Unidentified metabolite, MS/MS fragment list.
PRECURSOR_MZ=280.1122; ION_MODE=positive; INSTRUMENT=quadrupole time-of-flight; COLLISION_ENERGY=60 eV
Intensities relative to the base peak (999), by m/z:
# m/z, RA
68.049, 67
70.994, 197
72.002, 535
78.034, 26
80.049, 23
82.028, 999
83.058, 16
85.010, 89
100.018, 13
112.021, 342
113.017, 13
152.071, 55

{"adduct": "[M+H]+", "fragments": "112.021 C5H6NS+; 82.028 C4H4NO+; 68.049 C4H6N+", "formula": "C13H17N3O2S", "smiles": "c1(C)noc(C(C)C)c1C(=O)NCc1nc(C)cs1"}
